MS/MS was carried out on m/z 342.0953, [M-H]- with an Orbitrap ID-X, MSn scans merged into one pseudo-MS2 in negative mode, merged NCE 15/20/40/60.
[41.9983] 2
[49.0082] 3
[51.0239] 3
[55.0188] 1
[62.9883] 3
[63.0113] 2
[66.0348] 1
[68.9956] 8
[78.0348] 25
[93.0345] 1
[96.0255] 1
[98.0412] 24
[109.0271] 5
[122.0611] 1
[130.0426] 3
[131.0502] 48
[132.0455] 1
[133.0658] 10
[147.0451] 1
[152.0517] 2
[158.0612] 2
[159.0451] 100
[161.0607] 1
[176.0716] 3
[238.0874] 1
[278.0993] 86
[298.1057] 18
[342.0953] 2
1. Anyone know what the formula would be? C16H16F3NO4
2. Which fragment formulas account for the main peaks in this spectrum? 278.0993 C15H14F2NO2-; 159.0451 C10H7O2-; 131.0502 C9H7O-
3. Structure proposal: N1(C(=O)C2COc3ccccc3C2)CCC(C(=O)O)(C(F)(F)F)C1
